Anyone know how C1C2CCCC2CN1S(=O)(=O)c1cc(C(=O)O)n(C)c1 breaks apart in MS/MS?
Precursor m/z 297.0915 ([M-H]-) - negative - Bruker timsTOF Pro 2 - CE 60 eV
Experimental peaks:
Major, 30-100%: 63.9618 [O2S-], 78.0342 [C5H4N-], 94.0292 [C5H4NO-], 141.9969 [C5H4NO2S-] | Moderate, 5-30%: 79.0422, 80.0502 [C5H6N-], 96.9989 [C4H3NS-], 143.0047 [C5H5NO2S-], 144.0111 [C5H6NO2S-] | Minor, 0-5%: 126.0028 [C5H4NOS-], 159.0230 [C5H7N2O2S-], 174.0600 [C7H12NO2S-]
CCS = 172.4
